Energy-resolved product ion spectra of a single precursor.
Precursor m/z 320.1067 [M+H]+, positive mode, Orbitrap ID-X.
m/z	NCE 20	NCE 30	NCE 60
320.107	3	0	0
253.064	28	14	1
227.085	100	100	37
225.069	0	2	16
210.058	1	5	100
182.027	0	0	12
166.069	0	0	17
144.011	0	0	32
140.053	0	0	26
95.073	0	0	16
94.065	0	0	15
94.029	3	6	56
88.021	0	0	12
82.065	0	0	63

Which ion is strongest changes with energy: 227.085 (C10H15N2O2S+) at the low end, 210.058 (C10H12NO2S+) at the high end.
1. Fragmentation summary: 253.064 C11H13N2O3S+, 227.085 C10H15N2O2S+, 225.069 C10H13N2O2S+, 210.058 C10H12NO2S+, 182.027 C8H8NO2S+, 166.069 C9H12NS+, 144.011 C5H6NO2S+, 140.053 C7H10NS+
2. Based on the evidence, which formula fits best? C15H17N3O3S
3. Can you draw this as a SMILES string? Cc1nc(C2CCN(C(=O)c3ccc[nH]3)CC2)sc1C(=O)O
4. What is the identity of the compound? 4-methyl-2-[1-(1H-pyrrole-2-carbonyl)piperidin-4-yl]-1,3-thiazole-5-carboxylic acid
